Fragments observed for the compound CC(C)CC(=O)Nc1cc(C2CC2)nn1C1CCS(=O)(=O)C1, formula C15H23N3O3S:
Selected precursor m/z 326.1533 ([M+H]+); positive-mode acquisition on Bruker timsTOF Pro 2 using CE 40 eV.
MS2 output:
strong (>30%): 124.088 [C6H10N3+] 242.096 [C10H16N3O2S+]
medium (5-30%): 96.056 119.017 [C4H7O2S+] 134.072 [C7H8N3+] 150.103 [C8H12N3+] 190.135 [C11H16N3+] 208.145 [C11H18N3O+]
weak (<5%): 85.065 [C5H9O+] 107.061 [C6H7N2+] 123.080 244.095
CCS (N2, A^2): 179.2
